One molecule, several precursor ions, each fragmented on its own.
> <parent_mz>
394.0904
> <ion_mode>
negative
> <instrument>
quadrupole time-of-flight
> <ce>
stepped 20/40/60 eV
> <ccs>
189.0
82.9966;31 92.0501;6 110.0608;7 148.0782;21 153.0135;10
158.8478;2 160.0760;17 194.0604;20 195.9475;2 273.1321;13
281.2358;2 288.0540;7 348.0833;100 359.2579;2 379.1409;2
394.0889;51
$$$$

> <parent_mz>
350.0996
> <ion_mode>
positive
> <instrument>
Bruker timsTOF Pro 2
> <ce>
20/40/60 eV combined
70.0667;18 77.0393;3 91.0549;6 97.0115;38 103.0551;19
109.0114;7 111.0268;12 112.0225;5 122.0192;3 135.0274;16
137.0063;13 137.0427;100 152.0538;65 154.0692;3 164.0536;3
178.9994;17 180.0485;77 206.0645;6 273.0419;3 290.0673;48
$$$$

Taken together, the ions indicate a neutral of 349.0922 from 394.0904 as [M+HCOO]-, 349.0923 from 350.0996 as [M+H]+.
{"formula": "C16H19N3O2S2", "fragments": "from the [M+H]+ precursor, 290.0673 C15H16NOS2+; 180.0485 C9H10NOS+; 152.0538 C8H10NS+; 137.0427 C8H9S+; 97.0115 C5H5S+", "smiles": "C1CC(c2cccs2)N(C(=O)CC(NC(N)=O)c2cccs2)C1"}
